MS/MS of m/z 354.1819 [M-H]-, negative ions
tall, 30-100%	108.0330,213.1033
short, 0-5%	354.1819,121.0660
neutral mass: 355.1896
candidate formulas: C12H29N5O5S (+0.7 ppm), C16H29F3NO2P (+1.1 ppm), C20H25N3O3 (-1.2 ppm), C12H27ClFN7O2 (-2.0 ppm), C15H34ClN3S2 (+2.6 ppm); 20 CHNOPSFCl formulas within 5 ppm
formula: C20H25N3O3
groups: urea, benzene ring, pyridine
smiles: C1COCCC1(C)NC(=O)Nc1ccc(Oc2cccc(C)c2C)nc1
instrument: Orbitrap ID-X, MSn scans merged into one pseudo-MS2
collision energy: NCE 20/30/40/60 merged
